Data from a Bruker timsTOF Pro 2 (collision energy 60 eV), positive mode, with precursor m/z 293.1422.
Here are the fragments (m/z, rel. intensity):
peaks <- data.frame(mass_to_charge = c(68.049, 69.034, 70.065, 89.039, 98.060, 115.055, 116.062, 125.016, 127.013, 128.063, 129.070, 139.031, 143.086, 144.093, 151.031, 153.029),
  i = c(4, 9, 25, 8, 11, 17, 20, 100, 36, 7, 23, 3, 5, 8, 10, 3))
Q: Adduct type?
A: [M+H]+
Q: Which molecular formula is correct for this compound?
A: C16H21ClN2O
Q: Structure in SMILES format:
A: c1cccc(CC2CCCN2C(=O)C2CCNC2)c1Cl
